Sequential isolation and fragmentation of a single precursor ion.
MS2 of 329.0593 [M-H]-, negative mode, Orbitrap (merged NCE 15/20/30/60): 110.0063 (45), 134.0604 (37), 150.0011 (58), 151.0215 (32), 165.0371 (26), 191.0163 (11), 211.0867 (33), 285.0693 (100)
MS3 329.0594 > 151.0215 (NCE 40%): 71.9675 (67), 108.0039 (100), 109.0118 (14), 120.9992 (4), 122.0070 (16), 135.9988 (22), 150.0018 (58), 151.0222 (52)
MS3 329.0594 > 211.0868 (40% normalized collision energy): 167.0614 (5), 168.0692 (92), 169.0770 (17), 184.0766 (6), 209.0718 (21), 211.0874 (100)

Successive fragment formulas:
C16H13N2O4S- -(C8H6N2O3)-> C8H7OS-
FORMULA: C16H14N2O4S
SMILES: CC(=O)c1ccc(NC(=O)CSc2ncccc2C(=O)O)cc1
